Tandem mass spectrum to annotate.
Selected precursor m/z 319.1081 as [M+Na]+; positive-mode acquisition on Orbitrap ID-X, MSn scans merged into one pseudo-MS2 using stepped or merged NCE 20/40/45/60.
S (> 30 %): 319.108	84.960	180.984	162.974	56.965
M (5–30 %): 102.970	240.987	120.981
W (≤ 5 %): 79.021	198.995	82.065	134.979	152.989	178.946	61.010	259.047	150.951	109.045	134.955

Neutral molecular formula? C14H20N2O3S. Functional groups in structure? ester; amide; methoxy; thiazole. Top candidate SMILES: COC(=O)c1nc(CCNC(=O)C(C)C2CC2)sc1C. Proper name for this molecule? methyl 2-[2-(2-cyclopropylpropanamido)ethyl]-5-methyl-1,3-thiazole-4-carboxylate.
